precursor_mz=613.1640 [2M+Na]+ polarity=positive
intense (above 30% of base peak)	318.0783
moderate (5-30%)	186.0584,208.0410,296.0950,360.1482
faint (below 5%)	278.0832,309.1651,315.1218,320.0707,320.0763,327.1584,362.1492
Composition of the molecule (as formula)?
C14H17NO4S
Note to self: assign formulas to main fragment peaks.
208.0410 C8H11NNaO2S+, 186.0584 C8H12NO2S+
Deduced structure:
Cc1ccc(S(=O)(=O)NC2C=CC(C(=O)O)C2)cc1C
Instrument:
Bruker timsTOF Pro 2
Which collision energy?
stepped 20/40/60 eV
Collision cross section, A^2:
240.4
